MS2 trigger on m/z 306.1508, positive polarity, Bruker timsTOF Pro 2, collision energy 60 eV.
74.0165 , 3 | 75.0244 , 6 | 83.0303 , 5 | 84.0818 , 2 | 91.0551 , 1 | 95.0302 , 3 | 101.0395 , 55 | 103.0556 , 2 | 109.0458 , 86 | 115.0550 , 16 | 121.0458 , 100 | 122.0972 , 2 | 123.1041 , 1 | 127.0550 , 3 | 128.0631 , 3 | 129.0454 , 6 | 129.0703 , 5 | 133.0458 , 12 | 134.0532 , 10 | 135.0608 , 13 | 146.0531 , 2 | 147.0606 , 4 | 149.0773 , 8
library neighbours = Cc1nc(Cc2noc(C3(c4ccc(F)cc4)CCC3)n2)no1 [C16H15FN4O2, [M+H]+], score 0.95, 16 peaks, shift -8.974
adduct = [M+H]+
candidate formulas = C17H20FNO3 (+2.6 ppm), C17H23NO2S (-4.7 ppm), C15H17F2N5 (-5.5 ppm), C12H20F5NO2 (+6.9 ppm), C12H23N3O4S (+8.5 ppm); 26 CHNOPSFCl formulas within 10 ppm
formula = C17H20FNO3
fragments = 149.0773 C10H10F+; 147.0606 C10H8F+; 135.0608 C9H8F+; 134.0532 C9H7F+; 133.0458 C9H6F+; 129.0703 C10H9+; 121.0458 C8H6F+; 109.0458 C7H6F+
diagnostic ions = 109.0458 = fluorobenzyl
groups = carboxylic acid; amide; benzene ring; pyrrolidine; aryl fluoride
smiles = CC1(C(=O)O)CCN(C(=O)C2(c3ccc(F)cc3)CCC2)C1
name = 1-[1-(4-fluorophenyl)cyclobutanecarbonyl]-3-methylpyrrolidine-3-carboxylic acid
